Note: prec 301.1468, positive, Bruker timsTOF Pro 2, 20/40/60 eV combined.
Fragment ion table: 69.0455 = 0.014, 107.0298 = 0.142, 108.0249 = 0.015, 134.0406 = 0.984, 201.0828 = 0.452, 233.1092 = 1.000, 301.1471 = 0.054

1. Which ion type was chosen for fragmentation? [M+H]+
2. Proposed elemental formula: C16H17FN4O
3. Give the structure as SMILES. COC1CC(c2ncc[nH]2)N(Cc2cc(C#N)ccc2F)C1
